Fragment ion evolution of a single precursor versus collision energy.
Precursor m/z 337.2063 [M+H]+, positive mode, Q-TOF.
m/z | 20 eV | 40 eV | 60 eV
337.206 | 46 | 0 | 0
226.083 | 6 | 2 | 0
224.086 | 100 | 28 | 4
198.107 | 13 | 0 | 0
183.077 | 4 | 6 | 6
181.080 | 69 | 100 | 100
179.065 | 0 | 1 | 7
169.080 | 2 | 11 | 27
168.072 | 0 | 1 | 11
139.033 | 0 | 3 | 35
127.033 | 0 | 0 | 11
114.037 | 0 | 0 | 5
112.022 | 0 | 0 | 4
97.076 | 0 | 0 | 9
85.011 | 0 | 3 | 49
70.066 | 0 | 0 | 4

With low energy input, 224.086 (C10H14N3OS+) is the prominent product ion; with high energy input, 181.080 (C9H13N2S+) is.
{"fragments": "224.086 C10H14N3OS+; 198.107 C9H16N3S+; 181.080 C9H13N2S+; 169.080 C8H13N2S+; 168.072 C8H12N2S+; 139.033 C6H7N2S+; 127.033 C5H7N2S+", "formula": "C17H28N4OS", "smiles": "CC1CCCC(NC(=O)NCCc2csc(N3CCCC3)n2)C1"}
